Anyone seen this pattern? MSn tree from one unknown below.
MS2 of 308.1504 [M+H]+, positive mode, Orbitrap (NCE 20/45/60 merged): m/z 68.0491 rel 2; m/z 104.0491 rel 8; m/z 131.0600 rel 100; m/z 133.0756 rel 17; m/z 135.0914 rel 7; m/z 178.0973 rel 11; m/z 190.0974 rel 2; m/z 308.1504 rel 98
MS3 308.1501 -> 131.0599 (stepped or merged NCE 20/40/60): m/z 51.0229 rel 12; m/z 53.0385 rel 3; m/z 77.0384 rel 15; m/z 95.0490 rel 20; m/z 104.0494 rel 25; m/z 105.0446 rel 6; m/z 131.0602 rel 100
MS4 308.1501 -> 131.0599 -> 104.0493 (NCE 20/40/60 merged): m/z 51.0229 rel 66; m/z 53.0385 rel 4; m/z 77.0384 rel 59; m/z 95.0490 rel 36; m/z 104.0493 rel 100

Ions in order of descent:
C17H18N5O+ -(C9H11N3O)-> C8H7N2+ -(CHN)-> C7H6N+
Provide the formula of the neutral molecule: C17H17N5O. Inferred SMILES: C1(c2nc(C)cc(C(=O)NCc3nc4ccccc4[nH]3)n2)CC1.
